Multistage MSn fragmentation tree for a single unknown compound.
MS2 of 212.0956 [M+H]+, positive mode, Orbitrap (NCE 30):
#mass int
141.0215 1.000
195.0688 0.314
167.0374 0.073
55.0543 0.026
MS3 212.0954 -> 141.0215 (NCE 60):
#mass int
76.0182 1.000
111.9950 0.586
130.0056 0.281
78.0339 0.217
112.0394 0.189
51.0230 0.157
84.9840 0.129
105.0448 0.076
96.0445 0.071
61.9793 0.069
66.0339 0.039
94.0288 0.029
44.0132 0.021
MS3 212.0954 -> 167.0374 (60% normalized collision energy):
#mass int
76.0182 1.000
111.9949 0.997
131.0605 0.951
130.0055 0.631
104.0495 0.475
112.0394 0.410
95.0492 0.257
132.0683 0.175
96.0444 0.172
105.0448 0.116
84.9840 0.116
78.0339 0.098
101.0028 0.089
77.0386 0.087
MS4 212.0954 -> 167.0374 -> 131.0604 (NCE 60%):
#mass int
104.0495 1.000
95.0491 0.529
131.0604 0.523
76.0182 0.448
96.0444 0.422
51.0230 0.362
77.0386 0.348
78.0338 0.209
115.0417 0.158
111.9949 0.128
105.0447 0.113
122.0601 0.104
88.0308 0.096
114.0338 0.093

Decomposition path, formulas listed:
C10H15ClN3+ -(C4H9N)-> C6H6ClN2+
C10H15ClN3+ -(C2H7N)-> C8H8ClN2+ -(ClH)-> C8H7N2+
Which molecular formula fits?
C10H14ClN3
What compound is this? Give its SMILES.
NC1CCN(c2cccc(Cl)n2)CC1
